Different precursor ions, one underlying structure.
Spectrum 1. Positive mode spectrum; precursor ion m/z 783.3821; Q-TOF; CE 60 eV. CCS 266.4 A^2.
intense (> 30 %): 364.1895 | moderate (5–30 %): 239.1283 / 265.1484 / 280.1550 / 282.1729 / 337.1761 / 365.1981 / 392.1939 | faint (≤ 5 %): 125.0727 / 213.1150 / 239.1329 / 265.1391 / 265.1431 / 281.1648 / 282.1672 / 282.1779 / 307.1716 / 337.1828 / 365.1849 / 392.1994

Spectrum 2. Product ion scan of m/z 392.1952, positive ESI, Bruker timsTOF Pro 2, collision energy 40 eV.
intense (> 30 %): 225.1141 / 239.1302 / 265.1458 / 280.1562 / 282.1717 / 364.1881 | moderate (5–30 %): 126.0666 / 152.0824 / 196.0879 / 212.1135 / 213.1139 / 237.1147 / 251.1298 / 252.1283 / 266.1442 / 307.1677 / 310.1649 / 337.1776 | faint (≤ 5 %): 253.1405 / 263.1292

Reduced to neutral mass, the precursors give 391.1874 from 783.3821 as [2M+H]+; 391.1879 from 392.1952 as [M+H]+.
formula	C19H21N9O
fragments	from the [M+H]+ precursor, 282.1717 C16H20N5+; 280.1562 C16H18N5+; 265.1458 C16H17N4+; 239.1302 C14H15N4+; 225.1141 C13H13N4+
smiles	O=C(Cn1cnnn1)N1CCN(c2nc(-c3cccnc3)nc3c2CCC3)CC1
